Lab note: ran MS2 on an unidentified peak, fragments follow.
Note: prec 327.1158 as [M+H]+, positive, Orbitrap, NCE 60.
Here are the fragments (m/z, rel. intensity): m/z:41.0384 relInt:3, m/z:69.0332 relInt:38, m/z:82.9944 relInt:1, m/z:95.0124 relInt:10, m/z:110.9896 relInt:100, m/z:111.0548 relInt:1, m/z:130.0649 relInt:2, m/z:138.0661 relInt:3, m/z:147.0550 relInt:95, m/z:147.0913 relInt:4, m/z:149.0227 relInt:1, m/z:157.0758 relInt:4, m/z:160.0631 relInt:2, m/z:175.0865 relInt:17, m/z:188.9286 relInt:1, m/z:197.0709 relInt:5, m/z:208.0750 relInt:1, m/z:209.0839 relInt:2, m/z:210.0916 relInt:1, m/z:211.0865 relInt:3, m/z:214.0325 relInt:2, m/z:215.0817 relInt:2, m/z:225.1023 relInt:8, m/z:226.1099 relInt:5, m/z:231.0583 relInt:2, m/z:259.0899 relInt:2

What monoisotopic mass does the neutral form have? 326.1089
Calculated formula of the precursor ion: C18H19N2O2S+
Formula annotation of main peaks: 175.0865 C10H11N2O+; 110.9896 C5H3OS+; 69.0332 C4H5O+
m/z 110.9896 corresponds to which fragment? C5H3OS+
Neutral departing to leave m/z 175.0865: C8H8OS
Give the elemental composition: C18H18N2O2S
Sum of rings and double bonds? 11
Functional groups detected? amide; benzene ring; thiophene
Tentative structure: O=C(Nc1ccc2c(c1)N(C(=O)c1cccs1)CCC2)C1CC1
